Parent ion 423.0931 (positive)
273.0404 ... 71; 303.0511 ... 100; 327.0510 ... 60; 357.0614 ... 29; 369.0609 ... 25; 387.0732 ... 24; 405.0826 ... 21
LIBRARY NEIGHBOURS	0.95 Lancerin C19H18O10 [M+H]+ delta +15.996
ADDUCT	[M+H]+
FORMULA	C19H18O11
NP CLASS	Shikimates and Phenylpropanoids / Xanthones / Plant xanthones
GROUPS	phenol, alcohol, benzene ring
SMILES	O=c1c2cc(O)c(O)cc2oc2cc(O)c(C3OC(CO)C(O)C(O)C3O)c(O)c12
NAME	Mangiferin
REPORTED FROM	Mangifera indica, Salacia reticulata and 96 more
INSTRUMENT	Orbitrap ID-X
COLLISION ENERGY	NCE 15%
